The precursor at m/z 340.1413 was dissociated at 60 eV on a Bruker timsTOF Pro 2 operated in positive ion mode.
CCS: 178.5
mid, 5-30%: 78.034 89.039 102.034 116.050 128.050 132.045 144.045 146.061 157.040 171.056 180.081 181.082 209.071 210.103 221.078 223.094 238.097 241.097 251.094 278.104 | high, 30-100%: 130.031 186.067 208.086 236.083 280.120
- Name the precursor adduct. [M+H]+
- Neutral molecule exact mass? 339.1331
- Which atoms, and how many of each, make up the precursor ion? C17H18N5O3+
- MS2 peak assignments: 280.120 C15H14N5O+; 278.104 C15H12N5O+; 251.094 C14H11N4O+; 157.040 C9H5N2O+; 130.031 C8H4NO+
- Give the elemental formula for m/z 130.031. C8H4NO+
- The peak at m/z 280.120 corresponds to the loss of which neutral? C2H4O2
- Chemical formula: C17H17N5O3
- Note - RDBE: 12
- Anyone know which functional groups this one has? ester, methoxy, benzene ring
- Translate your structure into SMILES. c1(=O)c2ccccc2c(-c2nnc3n2CCC(C(=O)OC)C3)nn1C
